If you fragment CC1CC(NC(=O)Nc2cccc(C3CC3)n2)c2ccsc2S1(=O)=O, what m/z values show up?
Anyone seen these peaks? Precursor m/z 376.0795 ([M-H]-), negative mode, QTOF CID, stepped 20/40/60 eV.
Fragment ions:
82.997=0.28[C4H3S-] 91.031=0.04[C5H3N2-] 133.077=1.00[C8H9N2-] 146.958=0.40[C4H3O2S2-] 151.022=0.04
198.989=0.25[C8H7O2S2-] 241.995=0.75[C9H8NO3S2-]
CCS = 193.1
